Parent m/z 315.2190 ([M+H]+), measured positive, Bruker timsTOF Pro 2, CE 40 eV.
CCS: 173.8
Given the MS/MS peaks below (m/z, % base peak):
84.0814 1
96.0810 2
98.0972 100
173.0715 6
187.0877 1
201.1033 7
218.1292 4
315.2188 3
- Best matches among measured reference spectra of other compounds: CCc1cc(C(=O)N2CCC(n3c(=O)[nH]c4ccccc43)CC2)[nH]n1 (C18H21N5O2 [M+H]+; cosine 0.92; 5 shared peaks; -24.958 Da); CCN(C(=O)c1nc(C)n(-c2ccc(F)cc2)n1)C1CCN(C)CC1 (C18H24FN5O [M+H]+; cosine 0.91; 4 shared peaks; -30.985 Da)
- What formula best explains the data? C18H26N4O
- Exercise: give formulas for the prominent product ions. 218.1292 C12H16N3O+, 201.1033 C12H13N2O+, 173.0715 C10H9N2O+, 98.0972 C6H12N+
- Identify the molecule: 1-{1-[2-(pyrrolidin-3-yl)ethyl]piperidin-4-yl}-2,3-dihydro-1H-1,3-benzodiazol-2-one
- Any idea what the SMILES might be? O=c1[nH]c2ccccc2n1C1CCN(CCC2CCNC2)CC1
